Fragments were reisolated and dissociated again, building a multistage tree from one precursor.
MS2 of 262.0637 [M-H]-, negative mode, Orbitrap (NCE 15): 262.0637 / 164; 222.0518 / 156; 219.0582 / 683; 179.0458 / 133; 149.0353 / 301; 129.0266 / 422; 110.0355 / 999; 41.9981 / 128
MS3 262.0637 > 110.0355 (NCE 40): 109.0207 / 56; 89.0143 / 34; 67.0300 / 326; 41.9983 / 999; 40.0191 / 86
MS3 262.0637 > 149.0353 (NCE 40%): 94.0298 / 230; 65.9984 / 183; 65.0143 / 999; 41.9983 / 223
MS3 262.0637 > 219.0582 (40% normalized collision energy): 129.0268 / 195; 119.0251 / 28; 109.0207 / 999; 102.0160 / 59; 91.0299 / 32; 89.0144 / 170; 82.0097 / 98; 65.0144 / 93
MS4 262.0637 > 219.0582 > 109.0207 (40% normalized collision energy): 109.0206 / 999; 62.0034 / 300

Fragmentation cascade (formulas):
C9H10F2N3O4- -(C5H6F2O3)-> C4H4N3O-
C9H10F2N3O4- -(C2H5F2NO2)-> C7H5N2O2-
C9H10F2N3O4- -(CHNO)-> C8H9F2N2O3-
What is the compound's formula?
C9H11F2N3O4
Class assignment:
Pyrimidine 2-deoxyribonucleosides
Write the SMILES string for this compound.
Nc1ccn(C2OC(CO)C(O)C2(F)F)c(=O)n1
Name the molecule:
gemcitabine
What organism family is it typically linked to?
Trichocomaceae
